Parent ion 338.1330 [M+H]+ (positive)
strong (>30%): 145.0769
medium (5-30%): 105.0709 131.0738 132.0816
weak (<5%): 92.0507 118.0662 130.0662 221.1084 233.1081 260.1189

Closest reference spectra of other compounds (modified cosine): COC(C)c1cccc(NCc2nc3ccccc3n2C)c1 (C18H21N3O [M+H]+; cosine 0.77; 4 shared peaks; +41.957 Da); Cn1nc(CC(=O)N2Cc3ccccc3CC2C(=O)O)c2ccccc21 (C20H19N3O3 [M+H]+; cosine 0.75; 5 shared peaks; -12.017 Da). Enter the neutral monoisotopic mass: 337.1249. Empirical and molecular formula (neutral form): C19H19N3OS. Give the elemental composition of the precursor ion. C19H20N3OS+. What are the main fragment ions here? 145.0769 C9H9N2+; 132.0816 C9H10N+; 131.0738 C9H9N+; 105.0709 C8H9+. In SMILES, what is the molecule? CSCc1nc2ccccc2n1CC(=O)N1Cc2ccccc2C1. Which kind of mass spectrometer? Bruker timsTOF Pro 2. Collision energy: 40 eV. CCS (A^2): 184.9.
